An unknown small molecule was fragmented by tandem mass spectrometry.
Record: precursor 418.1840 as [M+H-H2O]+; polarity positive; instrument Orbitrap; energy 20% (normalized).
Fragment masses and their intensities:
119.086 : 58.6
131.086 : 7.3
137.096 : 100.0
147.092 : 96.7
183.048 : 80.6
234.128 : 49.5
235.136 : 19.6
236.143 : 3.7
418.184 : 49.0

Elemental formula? C26H29NO3S
Enter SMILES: Cc1cc(C)c(S(=O)(=O)N2CCCC2C(O)(c2ccccc2)c2ccccc2)c(C)c1
